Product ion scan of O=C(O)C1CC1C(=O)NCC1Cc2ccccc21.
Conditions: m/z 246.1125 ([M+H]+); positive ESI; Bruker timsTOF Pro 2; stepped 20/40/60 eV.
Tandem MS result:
(91.055; 44); (112.040; 5); (113.024; 12); (115.055; 65); (117.071; 100); (124.040; 2); (134.097; 6); (228.103; 14); (246.114; 4)
CCS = 157.1
